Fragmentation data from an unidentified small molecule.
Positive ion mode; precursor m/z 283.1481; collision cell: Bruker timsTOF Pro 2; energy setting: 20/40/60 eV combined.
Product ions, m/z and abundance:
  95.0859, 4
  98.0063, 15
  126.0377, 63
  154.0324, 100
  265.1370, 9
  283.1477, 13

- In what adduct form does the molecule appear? [M+H]+
- Anyone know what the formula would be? C14H22N2O2S
- Elucidated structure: C(NC(=O)CCCc1nccs1)C1CCCCC1O
